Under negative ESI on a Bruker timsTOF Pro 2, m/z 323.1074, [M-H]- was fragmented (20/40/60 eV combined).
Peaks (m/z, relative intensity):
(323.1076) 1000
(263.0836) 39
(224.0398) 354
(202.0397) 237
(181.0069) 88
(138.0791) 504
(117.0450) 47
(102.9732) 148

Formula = C15H20N2O4S
Smiles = COc1cccc(CS(=O)(=O)Cc2nnc(C(C)(C)C)o2)c1
Name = 2-tert-butyl-5-{[(3-methoxyphenyl)methanesulfonyl]methyl}-1,3,4-oxadiazole
